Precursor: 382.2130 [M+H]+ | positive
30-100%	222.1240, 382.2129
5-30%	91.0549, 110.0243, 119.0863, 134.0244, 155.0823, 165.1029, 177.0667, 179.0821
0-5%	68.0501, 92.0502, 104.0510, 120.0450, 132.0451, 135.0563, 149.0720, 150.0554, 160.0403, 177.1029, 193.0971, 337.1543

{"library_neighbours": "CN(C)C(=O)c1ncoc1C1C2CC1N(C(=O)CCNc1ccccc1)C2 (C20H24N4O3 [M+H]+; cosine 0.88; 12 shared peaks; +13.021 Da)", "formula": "C22H27N3O3", "rdbe": "11", "smiles": "CN(C)C(=O)c1ncoc1C1C2CC1N(C(=O)CC(C)(C)c1ccccc1)C2", "instrument": "Bruker timsTOF Pro 2", "collision_energy": "20/40/60 eV combined", "ccs": "187.8"}
